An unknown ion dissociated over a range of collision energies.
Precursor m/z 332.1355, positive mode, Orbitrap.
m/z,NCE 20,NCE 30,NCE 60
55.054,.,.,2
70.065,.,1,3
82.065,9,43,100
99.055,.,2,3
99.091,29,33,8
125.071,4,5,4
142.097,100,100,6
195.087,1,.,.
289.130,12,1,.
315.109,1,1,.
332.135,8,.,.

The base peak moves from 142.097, C6H12N3O+, at the lowest energy to 82.065, C5H8N+, at the highest.
ADDUCT	[M+H]+
FRAGMENTS	289.130 C14H17N4O3+, 142.097 C6H12N3O+, 99.091 C5H11N2+, 82.065 C5H8N+
FORMULA	C15H17N5O4
SMILES	N1(Cc2nc(-c3ccc4c(c3)OCO4)no2)CCC(NC(N)=O)C1
